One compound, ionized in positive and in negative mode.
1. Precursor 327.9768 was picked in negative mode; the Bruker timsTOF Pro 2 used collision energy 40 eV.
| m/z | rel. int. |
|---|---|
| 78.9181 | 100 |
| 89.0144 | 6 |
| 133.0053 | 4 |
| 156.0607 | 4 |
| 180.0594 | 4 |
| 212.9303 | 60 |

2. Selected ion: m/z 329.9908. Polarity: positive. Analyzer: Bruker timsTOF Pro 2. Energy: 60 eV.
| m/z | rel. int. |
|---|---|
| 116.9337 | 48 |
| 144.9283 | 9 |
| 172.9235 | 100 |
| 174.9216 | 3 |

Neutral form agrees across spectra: 328.9841 from 327.9768 as [M-H]-; 328.9835 from 329.9908 as [M+H]+.
Formula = C11H12BrN3O2S
Fragments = from the [M+H]+ precursor, 172.9235 C5H2BrO2+, 144.9283 C4H2BrO+, 116.9337 C3H2Br+
Smiles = CC(C)Cc1nnc(NC(=O)c2ccc(Br)o2)s1
